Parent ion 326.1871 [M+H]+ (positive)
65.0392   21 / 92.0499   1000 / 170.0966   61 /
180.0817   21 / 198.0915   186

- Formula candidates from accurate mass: C16H24FN3O3 (-1.1 ppm), C19H23N3O2 (+2.4 ppm), C9H21F2N9O2 (+3.7 ppm); 28 CHNOPSFCl formulas within 10 ppm
- Suggest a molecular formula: C19H23N3O2
- Give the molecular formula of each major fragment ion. 198.0915 C13H12NO+; 170.0966 C12H12N+; 92.0499 C6H6N+
- Structure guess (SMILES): c1cc(CNC2CCCCNC2=O)ccc1OCc1ccncc1
- Which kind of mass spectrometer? Bruker timsTOF Pro 2
- CE: 40 eV
- CCS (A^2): 179.6
